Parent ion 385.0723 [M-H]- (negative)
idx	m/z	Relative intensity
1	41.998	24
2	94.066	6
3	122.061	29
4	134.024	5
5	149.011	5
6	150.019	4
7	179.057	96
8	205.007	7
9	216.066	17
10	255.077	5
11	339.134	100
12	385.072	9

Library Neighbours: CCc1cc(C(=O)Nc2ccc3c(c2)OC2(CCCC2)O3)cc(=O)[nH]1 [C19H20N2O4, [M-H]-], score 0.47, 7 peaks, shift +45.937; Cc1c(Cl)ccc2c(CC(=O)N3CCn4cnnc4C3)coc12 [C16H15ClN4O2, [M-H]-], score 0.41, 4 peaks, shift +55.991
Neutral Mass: 386.0797
Formula: C16H14N6O4S
Groups: amide; imide; urea; pyridine; thiophene; imidazole
Smiles: Cn1ccnc1C1(CNC(=O)c2cc3cc[nH]c(=O)c3s2)NC(=O)NC1=O
Instrument: Orbitrap ID-X
Collision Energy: NCE 15/20/60 merged
